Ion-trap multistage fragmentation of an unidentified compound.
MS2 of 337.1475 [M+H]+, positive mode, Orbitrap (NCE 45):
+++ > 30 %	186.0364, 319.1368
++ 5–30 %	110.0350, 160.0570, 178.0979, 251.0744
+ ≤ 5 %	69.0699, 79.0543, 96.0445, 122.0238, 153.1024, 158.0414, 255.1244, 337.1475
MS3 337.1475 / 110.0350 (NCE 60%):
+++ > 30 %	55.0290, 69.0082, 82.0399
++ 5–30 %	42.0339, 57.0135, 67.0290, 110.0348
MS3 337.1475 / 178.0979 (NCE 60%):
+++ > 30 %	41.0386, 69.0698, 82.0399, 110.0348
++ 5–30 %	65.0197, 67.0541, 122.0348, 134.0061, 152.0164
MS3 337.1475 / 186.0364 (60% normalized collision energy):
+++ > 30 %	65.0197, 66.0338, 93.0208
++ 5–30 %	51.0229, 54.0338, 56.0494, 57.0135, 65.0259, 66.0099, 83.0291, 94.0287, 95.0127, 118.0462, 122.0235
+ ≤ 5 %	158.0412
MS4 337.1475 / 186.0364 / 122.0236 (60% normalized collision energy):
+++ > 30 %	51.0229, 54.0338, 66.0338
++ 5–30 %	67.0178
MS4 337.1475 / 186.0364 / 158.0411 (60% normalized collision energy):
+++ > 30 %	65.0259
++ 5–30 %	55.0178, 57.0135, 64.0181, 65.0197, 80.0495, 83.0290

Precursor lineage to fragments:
C16H19F2N4O2+, minus C12H15F2NO gives C4H4N3O+
C16H19F2N4O2+, minus C7H7F2NO gives C9H12N3O+
C16H19F2N4O2+, minus C8H13N3 gives C8H6F2NO2+, minus C2H2F2 gives C6H4NO2+
C16H19F2N4O2+, minus C8H13N3 gives C8H6F2NO2+, minus CO gives C7H6F2NO+
Formula: C16H18F2N4O2
Smiles: O=C(Nc1cc(C2CCCC2)[nH]n1)c1ccc(OCC(F)F)nc1
Name: N-(5-cyclopentyl-1H-pyrazol-3-yl)-6-(2,2-difluoroethoxy)pyridine-3-carboxamide
